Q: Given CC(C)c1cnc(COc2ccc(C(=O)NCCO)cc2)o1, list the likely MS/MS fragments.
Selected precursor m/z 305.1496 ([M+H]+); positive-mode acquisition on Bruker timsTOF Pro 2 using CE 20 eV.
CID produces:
	peak(82.0656, 2) C5H8N+
	peak(96.0811, 2) C6H10N+
	peak(121.0289, 100) C7H5O2+
	peak(124.0762, 67) C7H10NO+
	peak(182.0822, 3) C9H12NO3+
	peak(227.1187, 9) C14H15N2O+
	peak(244.0974, 40) C14H14NO3+
	peak(305.1494, 13) C16H21N2O4+
Ion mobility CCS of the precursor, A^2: 183.4
